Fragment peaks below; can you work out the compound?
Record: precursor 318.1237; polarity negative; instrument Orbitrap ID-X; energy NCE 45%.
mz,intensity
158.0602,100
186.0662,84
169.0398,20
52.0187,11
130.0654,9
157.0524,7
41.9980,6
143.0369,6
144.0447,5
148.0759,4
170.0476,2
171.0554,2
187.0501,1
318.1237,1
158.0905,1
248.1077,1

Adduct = [M-H]-
Precursor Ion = C19H16N3O2-
Formula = C19H17N3O2
Groups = amide; phenol; benzene ring; pyridine
Smiles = O=C(CCc1ccccc1)NN=Cc1ccc2cccc(O)c2n1
